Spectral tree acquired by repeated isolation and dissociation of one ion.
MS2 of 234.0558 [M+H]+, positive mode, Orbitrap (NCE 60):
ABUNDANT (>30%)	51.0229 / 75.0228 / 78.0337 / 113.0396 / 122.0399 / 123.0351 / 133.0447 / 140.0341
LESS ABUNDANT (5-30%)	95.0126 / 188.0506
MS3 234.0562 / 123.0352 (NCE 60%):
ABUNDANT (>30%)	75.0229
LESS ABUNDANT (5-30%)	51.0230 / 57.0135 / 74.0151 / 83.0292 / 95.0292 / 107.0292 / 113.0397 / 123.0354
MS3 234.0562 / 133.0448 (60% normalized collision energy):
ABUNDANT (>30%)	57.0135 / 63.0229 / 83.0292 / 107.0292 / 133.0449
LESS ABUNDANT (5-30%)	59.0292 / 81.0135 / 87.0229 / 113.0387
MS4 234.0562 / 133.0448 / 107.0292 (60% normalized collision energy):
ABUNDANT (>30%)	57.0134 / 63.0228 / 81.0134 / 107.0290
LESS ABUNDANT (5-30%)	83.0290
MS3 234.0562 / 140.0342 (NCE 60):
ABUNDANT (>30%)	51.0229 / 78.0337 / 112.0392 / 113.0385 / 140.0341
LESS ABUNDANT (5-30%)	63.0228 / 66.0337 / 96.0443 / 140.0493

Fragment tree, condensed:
C12H9FNO3+, minus C6H3F gives C6H6NO3+
Based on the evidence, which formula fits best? C12H8FNO3. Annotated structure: O=C(O)c1ccc(=O)n(-c2ccc(F)cc2)c1.
